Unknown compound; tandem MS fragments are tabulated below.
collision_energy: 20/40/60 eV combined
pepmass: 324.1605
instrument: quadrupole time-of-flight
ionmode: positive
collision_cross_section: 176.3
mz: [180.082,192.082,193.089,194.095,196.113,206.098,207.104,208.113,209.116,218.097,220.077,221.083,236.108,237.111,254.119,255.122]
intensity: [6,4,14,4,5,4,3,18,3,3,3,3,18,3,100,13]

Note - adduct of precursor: [M+H]+. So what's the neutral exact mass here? 323.1521. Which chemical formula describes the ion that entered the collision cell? C20H22NO3+. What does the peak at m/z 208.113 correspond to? C15H14N+. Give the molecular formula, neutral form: C20H21NO3. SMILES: CC(C)C(=O)OCC(=O)N1c2ccccc2CCc2ccccc21.
